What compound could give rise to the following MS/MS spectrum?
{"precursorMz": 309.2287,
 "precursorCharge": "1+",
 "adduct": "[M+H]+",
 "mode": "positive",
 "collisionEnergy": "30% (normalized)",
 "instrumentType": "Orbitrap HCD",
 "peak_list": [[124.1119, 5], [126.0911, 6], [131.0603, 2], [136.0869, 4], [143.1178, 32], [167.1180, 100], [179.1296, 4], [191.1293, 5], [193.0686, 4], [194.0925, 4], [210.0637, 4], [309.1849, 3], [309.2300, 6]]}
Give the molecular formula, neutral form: C16H28N4O2
Structure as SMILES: C1(CC(N)=O)CCN(C(=O)NC2CCN(C3CC3)CC2)CC1
